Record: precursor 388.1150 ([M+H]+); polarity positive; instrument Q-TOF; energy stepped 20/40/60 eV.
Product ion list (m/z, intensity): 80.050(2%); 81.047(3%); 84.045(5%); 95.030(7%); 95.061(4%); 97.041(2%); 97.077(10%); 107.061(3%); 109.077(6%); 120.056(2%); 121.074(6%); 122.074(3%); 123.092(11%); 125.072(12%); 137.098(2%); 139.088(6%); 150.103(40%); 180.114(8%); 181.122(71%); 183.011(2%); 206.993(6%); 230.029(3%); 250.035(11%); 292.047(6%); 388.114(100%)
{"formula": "C16H19F2N3O4S", "smiles": "c1ccc(OC(F)F)c(S(=O)(=O)N2CCOC(c3cnn(CC)c3)C2)c1", "name": "4-[2-(difluoromethoxy)benzenesulfonyl]-2-(1-ethyl-1H-pyrazol-4-yl)morpholine"}
